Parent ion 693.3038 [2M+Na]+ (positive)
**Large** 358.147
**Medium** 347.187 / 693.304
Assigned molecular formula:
C13H20F3N5O2
Rings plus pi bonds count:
5
Instrument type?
Bruker timsTOF Pro 2
Energy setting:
20 eV
Collision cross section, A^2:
252.6
